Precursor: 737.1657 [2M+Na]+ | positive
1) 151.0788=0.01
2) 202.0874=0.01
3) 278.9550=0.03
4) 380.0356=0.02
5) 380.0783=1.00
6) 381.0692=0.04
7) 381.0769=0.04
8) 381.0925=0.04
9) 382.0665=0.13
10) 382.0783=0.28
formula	C18H16ClN3O3
rdbe	12
smiles	COc1ccc(-c2nc(CCNC(=O)c3cc(Cl)ccn3)co2)cc1
instrument	Bruker timsTOF Pro 2
collision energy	60 eV
ccs	256.6
